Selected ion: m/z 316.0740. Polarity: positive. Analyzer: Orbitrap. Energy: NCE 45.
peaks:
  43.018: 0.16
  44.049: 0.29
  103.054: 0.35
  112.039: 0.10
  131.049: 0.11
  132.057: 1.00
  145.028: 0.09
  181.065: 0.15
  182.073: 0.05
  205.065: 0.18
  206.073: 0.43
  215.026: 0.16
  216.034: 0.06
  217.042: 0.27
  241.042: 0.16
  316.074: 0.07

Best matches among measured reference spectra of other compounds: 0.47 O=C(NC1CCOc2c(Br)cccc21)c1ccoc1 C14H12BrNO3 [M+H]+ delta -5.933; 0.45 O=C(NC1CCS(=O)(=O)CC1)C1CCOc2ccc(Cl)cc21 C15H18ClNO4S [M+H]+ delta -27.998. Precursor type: [M+H]+. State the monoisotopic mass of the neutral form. 315.0662. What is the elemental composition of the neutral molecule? C17H14ClNO3. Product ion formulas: 217.042 C13H10ClO+, 103.054 C8H7+, 44.049 C2H6N+. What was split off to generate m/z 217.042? C4H5NO2. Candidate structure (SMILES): CN1CC(O)=C(c2ccccc2Oc2ccc(Cl)cc2)C1=O.
